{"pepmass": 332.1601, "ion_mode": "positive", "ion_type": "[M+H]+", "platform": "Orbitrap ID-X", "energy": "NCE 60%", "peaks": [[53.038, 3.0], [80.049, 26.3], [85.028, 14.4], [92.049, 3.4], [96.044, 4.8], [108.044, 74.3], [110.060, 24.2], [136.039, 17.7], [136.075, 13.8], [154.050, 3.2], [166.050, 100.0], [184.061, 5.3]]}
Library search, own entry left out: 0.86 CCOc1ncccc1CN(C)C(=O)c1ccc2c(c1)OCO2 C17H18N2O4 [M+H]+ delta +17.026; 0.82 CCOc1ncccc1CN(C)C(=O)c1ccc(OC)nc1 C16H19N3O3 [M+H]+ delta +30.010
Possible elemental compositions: C14H25ClF3NO2 (+0.7 ppm), C17H21N3O4 (-1.2 ppm), C17H27ClFNS (-2.6 ppm); 22 CHNOPSFCl formulas within 5 ppm
What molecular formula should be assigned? C17H21N3O4
Write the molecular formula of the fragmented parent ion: C17H22N3O4+
Fragment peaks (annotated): 166.050 C8H8NO3+, 108.044 C6H6NO+, 80.049 C5H6N+
What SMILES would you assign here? CCOc1ncccc1CN(C)C(=O)c1ccc(OC)nc1OC
